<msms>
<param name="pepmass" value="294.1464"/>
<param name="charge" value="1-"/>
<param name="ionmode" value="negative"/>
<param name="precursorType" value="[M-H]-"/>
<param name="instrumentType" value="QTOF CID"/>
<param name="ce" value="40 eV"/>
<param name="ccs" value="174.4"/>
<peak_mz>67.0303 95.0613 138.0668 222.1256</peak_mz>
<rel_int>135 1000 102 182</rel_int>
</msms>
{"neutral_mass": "295.1532", "formula": "C14H21N3O4", "groups": "carboxylic acid; amide; pyrazole", "smiles": "CCn1cc(C(=O)N(CCC(=O)O)CC2CCCO2)cn1"}
